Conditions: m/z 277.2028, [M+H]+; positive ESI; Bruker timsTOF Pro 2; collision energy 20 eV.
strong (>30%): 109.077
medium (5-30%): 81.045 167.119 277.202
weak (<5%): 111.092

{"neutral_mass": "276.1950", "precursor_ion": "C15H25N4O+", "fragments": "167.119 C9H15N2O+, 109.077 C6H9N2+, 81.045 C4H5N2+", "formula": "C15H24N4O", "rdbe": "6", "groups": "amide; tertiary amine; pyrazole", "smiles": "C1CC1C(=O)N1CCCN(Cc2ccnn2CC)CC1"}
